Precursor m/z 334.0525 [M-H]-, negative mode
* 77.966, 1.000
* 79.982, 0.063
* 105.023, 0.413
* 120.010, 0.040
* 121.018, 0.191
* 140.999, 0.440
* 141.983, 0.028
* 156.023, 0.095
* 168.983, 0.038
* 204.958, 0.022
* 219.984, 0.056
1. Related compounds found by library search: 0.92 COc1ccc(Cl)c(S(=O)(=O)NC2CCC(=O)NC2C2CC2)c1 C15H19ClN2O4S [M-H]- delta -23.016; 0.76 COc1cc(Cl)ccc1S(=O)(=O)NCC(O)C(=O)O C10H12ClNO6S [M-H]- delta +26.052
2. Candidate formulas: C13H18ClNO5S (+1.1 ppm), C10H20F2NO3PS2 (+2.2 ppm), C11H14F5NO3S (-5.0 ppm), C12H19ClN3O2PS (-7.9 ppm); 93 CHNOPSFCl formulas within 10 ppm
3. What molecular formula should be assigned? C13H18ClNO5S
4. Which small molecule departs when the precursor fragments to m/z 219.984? C6H10O2
5. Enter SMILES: COc1ccc(Cl)c(S(=O)(=O)NCC(C(=O)O)C(C)C)c1
6. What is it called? 2-[(2-chloro-5-methoxybenzenesulfonamido)methyl]-3-methylbutanoic acid
7. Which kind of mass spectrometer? Bruker timsTOF Pro 2
8. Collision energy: 60 eV
9. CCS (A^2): 169.4
